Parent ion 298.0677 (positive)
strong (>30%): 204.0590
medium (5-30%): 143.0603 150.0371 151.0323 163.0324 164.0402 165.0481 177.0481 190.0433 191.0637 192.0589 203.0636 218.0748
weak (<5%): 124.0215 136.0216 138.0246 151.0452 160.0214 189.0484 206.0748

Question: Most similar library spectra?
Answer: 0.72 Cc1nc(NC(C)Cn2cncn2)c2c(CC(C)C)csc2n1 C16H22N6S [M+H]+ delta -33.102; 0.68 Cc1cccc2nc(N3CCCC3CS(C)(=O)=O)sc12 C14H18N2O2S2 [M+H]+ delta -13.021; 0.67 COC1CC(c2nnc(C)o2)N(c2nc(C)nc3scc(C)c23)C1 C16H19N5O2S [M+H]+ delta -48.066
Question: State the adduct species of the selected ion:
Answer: [M+H]+
Question: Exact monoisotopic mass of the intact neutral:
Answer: 297.0606
Question: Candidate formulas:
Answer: C12H15N3O2S2 (-0.5 ppm), C8H12FN3O8 (-1.4 ppm), C12H10ClF2N5 (+3.9 ppm); 26 CHNOPSFCl formulas within 5 ppm
Question: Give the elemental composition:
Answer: C12H15N3O2S2
Question: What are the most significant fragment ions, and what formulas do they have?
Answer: 218.0748 C11H12N3S+, 204.0590 C10H10N3S+, 203.0636 C11H11N2S+, 192.0589 C9H10N3S+, 191.0637 C10H11N2S+, 190.0433 C9H8N3S+, 164.0402 C8H8N2S+, 163.0324 C8H7N2S+
Question: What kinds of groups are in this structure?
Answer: sulfone, thiophene, pyrimidine
Question: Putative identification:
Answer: 1-{2,5-dimethylthieno[2,3-d]pyrimidin-4-yl}-3-methanesulfonylazetidine
Question: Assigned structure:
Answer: Cc1nc(N2CC(S(C)(=O)=O)C2)c2c(C)csc2n1
Question: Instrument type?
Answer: Orbitrap ID-X
Question: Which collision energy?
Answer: NCE 60
